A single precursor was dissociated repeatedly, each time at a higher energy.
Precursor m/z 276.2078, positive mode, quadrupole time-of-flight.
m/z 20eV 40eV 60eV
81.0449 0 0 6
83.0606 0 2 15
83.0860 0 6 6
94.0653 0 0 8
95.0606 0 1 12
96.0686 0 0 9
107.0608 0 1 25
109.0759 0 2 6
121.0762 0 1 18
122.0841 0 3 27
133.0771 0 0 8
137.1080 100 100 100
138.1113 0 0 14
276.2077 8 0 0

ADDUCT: [M+H]+
FORMULA: C16H25N3O
SMILES: Cn1ccnc1C1N(C(=O)CC2CCCC2)CC1(C)C
